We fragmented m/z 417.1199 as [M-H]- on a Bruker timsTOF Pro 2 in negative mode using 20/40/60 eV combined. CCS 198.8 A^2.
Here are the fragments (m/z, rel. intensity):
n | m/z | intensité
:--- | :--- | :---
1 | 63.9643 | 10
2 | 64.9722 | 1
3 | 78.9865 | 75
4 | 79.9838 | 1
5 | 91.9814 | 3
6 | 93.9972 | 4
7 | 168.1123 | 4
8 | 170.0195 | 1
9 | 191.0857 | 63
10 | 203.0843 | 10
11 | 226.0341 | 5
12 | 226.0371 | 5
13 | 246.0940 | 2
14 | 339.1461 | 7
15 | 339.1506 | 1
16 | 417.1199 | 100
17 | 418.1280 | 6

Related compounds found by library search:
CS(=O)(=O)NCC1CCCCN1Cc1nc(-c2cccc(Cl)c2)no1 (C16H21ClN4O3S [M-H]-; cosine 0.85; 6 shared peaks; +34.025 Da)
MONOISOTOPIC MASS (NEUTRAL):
418.1286
Anyone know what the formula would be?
C17H21F3N4O3S
What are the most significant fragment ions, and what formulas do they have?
339.1461 C16H18F3N4O-; 191.0857 C7H15N2O2S-; 93.9972 CH4NO2S-; 78.9865 CH3O2S-; 63.9643 O2S-
Detected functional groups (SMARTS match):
tertiary amine; sulfonamide; benzene ring; piperidine; trifluoromethyl
Structure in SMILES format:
S(C)(=O)(=O)NCC1CCCCN1Cc1nc(-c2cccc(C(F)(F)F)c2)no1
